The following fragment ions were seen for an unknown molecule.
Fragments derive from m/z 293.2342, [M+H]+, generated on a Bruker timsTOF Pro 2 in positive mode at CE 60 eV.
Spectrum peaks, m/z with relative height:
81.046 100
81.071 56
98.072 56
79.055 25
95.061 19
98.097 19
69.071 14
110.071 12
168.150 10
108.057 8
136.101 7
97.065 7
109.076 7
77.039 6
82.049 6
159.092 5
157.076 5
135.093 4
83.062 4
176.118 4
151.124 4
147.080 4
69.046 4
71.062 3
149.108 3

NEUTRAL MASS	292.2263
PRECURSOR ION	C16H29N4O+
FRAGMENTS	98.072 C4H8N3+, 81.071 C6H9+, 81.046 C4H5N2+
FORMULA	C16H28N4O
RDBE	5
GROUPS	amide, primary amine, pyrazole
SMILES	CC(C)CCn1ncc(NC(=O)C2(CN)CCCC2)c1C
